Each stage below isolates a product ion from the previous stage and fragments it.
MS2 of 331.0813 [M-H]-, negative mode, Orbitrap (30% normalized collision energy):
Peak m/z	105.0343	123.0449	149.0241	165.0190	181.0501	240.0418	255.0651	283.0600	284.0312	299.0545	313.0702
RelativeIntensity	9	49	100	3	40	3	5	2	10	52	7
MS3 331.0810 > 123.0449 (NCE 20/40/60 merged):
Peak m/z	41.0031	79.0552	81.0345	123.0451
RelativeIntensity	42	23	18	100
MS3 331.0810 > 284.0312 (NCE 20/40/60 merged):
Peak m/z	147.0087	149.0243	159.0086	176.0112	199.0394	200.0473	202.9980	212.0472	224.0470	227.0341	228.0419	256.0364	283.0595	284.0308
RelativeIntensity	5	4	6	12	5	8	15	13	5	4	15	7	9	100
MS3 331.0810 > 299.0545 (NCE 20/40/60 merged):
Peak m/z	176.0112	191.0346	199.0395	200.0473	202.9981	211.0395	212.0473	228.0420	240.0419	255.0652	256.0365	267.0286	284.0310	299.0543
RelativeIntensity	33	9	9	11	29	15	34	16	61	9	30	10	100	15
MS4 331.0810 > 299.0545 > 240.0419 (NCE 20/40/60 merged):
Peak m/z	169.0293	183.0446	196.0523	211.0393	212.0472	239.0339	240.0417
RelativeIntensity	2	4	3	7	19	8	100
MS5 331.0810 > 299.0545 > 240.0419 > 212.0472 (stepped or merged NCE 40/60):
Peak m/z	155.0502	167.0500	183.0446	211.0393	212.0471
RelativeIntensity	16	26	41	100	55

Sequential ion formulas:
C17H15O7- -(C10H8O5)-> C7H7O2-
C17H15O7- -(C2H7O)-> C15H8O6-
C17H15O7- -(CH4O)-> C16H11O6- -(C2H3O2)-> C14H8O4- -(CO)-> C13H8O3-
Which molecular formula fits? C17H16O7
Library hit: Isosulochrin
SMILES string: COC(=O)c1cc(OC)cc(O)c1C(=O)c1c(O)cc(C)cc1O
